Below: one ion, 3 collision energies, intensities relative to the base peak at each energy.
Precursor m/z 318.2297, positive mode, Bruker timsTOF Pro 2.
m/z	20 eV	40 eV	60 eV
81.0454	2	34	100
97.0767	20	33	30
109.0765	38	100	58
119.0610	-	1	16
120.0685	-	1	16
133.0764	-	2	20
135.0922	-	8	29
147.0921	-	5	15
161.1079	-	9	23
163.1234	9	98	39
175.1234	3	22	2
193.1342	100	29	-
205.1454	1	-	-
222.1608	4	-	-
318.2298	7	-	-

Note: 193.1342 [C11H17N2O+] is the top peak at low CE, replaced by 81.0454 [C4H5N2+] once the energy is high.
ADDUCT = [M+H]+
FORMULA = C17H27N5O
SMILES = CCn1cc(CNC(c2nccn2CC)C2CCOCC2)cn1
